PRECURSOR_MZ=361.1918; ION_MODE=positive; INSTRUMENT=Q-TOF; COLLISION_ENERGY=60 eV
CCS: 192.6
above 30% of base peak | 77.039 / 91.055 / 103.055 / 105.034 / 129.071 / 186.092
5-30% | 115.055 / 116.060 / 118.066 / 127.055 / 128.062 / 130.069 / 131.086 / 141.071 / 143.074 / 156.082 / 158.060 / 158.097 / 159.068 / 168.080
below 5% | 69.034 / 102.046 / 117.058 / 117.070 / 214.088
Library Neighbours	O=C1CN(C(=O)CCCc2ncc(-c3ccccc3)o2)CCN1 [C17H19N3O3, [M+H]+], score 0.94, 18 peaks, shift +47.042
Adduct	[M+H]+
Formula	C23H24N2O2
Groups	amide; benzene ring
Smiles	O=C(CCCc1ncc(-c2ccccc2)o1)NCC1(c2ccccc2)CC1
